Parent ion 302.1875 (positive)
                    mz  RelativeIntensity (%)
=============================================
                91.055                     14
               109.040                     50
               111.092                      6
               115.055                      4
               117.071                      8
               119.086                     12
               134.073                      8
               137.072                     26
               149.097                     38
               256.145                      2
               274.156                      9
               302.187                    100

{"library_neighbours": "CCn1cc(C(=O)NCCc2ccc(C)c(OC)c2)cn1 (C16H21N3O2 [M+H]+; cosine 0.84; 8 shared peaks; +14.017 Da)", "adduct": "[M+H]+", "neutral_mass": "301.1790", "candidate_formulas": "C12H26F3N3S (+0.9 ppm), C16H28ClNO2 (-2.1 ppm), C17H23N3O2 (+4.0 ppm), C12H21F2N7 (-8.1 ppm), C10H20FN9O (+9.1 ppm); 17 CHNOPSFCl formulas within 10 ppm", "formula": "C17H23N3O2", "fragments": "149.097 C10H13O+; 137.072 C7H9N2O+; 119.086 C9H11+; 109.040 C5H5N2O+; 91.055 C7H7+", "diagnostic_ions": "91.055 = benzyl/tropylium", "smiles": "n1(CC)nc(C)cc1C(=O)NCCc1ccc(C)c(OC)c1", "name": "1-ethyl-N-[2-(3-methoxy-4-methylphenyl)ethyl]-3-methyl-1H-pyrazole-5-carboxamide", "instrument": "Bruker timsTOF Pro 2", "collision_energy": "stepped 20/40/60 eV"}
